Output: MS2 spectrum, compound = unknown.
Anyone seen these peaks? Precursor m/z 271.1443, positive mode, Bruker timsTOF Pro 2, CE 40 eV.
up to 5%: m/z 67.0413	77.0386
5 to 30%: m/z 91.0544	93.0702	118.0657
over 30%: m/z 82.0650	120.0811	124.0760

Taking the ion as [M+H-H2O]+, the neutral mass is 271.1443 + 17.0033 = 288.1476 Da.
Elemental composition C16H20N2O3 (+0.7 ppm, RDBE 8), picked from 21 formulas within 10 ppm.
Fragment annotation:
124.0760 C7H10NO+, loss of C9H9NO
120.0811 C8H10N+, loss of C8H9NO2
93.0702 C7H9+, loss of C9H10N2O2
91.0544 C7H7+, loss of C9H12N2O2; benzyl/tropylium
82.0650 C5H8N+, loss of C11H11NO2
Annotated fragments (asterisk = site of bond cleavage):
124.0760 *C(C)c1c(C)noc1C
120.0811 *Cc1ccccc1CN*
Formula C16H20N2O3 - structure Cc1noc(C)c1C(C)C(=O)NCc1ccccc1CO.
